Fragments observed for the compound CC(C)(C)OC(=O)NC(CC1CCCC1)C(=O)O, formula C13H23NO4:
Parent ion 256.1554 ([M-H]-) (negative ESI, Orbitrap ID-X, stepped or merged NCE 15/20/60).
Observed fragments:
tall (30-100%): 182.081 [C9H12NO3-]
medium (5-30%): 41.998 [CNO-] 108.081 [C7H10N-]
short (0-5%): 139.076 [C8H11O2-]
